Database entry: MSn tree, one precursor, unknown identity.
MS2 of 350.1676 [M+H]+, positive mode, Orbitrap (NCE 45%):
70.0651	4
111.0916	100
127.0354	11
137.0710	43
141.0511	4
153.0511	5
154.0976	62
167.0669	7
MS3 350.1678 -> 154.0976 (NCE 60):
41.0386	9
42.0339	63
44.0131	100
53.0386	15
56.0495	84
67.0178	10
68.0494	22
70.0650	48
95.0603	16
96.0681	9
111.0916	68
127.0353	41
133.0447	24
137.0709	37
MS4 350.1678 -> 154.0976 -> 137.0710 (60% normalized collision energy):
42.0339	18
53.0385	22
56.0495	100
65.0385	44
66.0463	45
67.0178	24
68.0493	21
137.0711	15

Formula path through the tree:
C18H22F2N3O2+ -(C11H10F2O)-> C7H12N3O+ -(H3N)-> C7H9N2O+
Q: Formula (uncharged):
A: C18H21F2N3O2
Q: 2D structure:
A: Cc1nn(C)c(C)c1C(=O)NC1(c2ccc(F)cc2F)CCOCC1
Q: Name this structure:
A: N-[4-(2,4-difluorophenyl)oxan-4-yl]-1,3,5-trimethyl-1H-pyrazole-4-carboxamide
